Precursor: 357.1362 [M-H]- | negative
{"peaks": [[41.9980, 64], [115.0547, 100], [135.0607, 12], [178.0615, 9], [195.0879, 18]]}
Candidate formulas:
C14H23F4N2O2P (+0.4 ppm), C18H27FO2S2 (-0.5 ppm), C18H19FN4O3 (-1.8 ppm), C21H26OS2 (+2.7 ppm), C13H22N6O4S (+3.2 ppm); 41 CHNOPSFCl formulas within 5 ppm
Which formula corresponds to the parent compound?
C18H19FN4O3
Give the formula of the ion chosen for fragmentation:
C18H18FN4O3-
Assigned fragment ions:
195.0879 C8H11N4O2-, 178.0615 C8H8N3O2-, 135.0607 C9H8F-, 115.0547 C9H7-, 41.9980 CNO-
Structure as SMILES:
O=C(CC=Cc1ccccc1F)NC1CCN(c2cc(=O)[nH]c(=O)[nH]2)C1
Structure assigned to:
N-[(3S)-1-(2,6-dioxo-1,2,3,6-tetrahydropyrimidin-4-yl)pyrrolidin-3-yl]-4-(2-fluorophenyl)but-3-enamide
MS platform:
Orbitrap ID-X
CE:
NCE 60
